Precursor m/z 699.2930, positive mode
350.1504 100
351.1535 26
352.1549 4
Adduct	[2M+H]+
Neutral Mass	349.1426
Formula	C20H19N3O3
Fragments	350.1504 C20H20N3O3+
Instrument	Bruker timsTOF Pro 2
Collision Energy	20 eV
Ccs	259.6
